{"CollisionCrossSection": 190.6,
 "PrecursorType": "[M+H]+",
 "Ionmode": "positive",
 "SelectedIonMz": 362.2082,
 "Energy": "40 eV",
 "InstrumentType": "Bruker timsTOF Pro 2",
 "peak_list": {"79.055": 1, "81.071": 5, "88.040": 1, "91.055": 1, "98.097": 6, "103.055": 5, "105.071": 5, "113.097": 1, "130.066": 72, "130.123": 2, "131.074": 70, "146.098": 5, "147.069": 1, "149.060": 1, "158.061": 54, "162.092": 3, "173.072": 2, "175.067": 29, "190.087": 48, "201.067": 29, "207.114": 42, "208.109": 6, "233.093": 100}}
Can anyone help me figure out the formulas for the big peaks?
233.093 C12H13N2O3+, 131.074 C9H9N+, 130.066 C9H8N+
State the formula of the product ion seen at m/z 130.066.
C9H8N+
Chemical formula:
C19H27N3O4
What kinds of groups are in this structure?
ester, methoxy, urea, pyridine
Resolved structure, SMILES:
COC(=O)c1ccc(CNC(=O)NC2CCCCC2OC)nc1C1CC1
